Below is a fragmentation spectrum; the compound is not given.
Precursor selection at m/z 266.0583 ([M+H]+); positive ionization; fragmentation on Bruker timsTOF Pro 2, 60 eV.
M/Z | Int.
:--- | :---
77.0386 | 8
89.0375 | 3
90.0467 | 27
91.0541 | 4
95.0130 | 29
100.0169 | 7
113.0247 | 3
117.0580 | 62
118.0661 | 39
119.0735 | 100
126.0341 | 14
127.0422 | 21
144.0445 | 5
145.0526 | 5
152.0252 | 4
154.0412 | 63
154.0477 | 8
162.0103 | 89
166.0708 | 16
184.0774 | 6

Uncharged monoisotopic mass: 265.0506
Proposed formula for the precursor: C13H13ClNO3+
Exercise: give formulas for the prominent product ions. 162.0103 C9H5ClN+; 154.0412 C8H9ClN+; 127.0422 C9H5N+; 119.0735 C8H9N+; 118.0661 C8H8N+; 117.0580 C8H7N+; 95.0130 C5H3O2+; 90.0467 C7H6+
Fragment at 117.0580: C8H7N+
Interpret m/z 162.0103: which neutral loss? C4H8O3
Any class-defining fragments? 77.0386 = phenyl
Formula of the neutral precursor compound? C13H12ClNO3
How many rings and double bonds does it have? 8
Q: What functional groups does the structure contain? carboxylic acid, amide, benzene ring, aryl chloride
Which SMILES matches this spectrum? O=C(O)C1(C(=O)N2CCc3ccc(Cl)cc32)CC1
